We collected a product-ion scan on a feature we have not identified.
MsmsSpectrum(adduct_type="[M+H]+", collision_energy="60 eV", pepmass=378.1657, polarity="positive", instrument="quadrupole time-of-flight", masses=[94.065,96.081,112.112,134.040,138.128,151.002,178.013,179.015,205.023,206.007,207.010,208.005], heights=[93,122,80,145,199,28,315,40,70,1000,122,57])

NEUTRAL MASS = 377.1573
PRECURSOR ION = C19H25FN3O2S+
FRAGMENTS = 206.007 C10H5FNOS+, 205.023 C10H6FN2S+, 178.013 C9H5FNS+, 138.128 C9H16N+, 112.112 C7H14N+, 96.081 C6H10N+, 94.065 C6H8N+
FORMULA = C19H24FN3O2S
RDBE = 9
GROUPS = amide, alcohol, tertiary amine, benzene ring, piperidine, thiazole, aryl fluoride
SMILES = CC1CCN(CC(O)CNC(=O)c2csc(-c3ccc(F)cc3)n2)CC1
NAME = 2-(4-fluorophenyl)-N-[2-hydroxy-3-(4-methylpiperidin-1-yl)propyl]-1,3-thiazole-4-carboxamide
